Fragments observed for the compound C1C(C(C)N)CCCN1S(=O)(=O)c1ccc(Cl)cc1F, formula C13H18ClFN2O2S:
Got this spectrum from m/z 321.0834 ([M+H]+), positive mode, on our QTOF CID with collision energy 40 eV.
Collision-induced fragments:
-----
(192.9526;1.000) C6H3ClFO2S+
(144.9854;0.250)
(235.9948;0.137) C8H8ClFNO2S+
(128.9906;0.134) C6H3ClF+
(156.9967;0.066)
(110.0968;0.058) C7H12N+
(262.0105;0.033) C10H10ClFNO2S+
(304.0583;0.028) C13H16ClFNO2S+
(96.0821;0.022) C6H10N+
(83.0854;0.020) C6H11+
-----
Collision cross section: 169.8
